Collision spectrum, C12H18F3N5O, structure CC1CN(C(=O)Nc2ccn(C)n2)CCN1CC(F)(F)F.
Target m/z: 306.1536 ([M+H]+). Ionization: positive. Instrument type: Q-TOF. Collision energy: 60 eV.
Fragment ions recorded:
m/z  RelativeIntensity
69.009  2
81.045  4
83.025  4
96.056  37
106.047  25
109.028  3
124.051  100
126.053  21
140.069  2
